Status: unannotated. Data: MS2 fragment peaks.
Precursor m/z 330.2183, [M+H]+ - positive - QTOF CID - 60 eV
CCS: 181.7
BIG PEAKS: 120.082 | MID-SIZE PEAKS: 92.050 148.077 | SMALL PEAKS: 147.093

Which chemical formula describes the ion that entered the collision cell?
C19H28N3O2+
MS2 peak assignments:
148.077 C9H10NO+; 120.082 C8H10N+; 92.050 C6H6N+
So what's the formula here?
C19H27N3O2
Annotated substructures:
amide, pyridine
Which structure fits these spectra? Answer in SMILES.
O=C(CCCc1ccccn1)NC1(C(=O)NCC2CC2)CCCC1
Compound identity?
N-(cyclopropylmethyl)-1-[4-(pyridin-2-yl)butanamido]cyclopentane-1-carboxamide
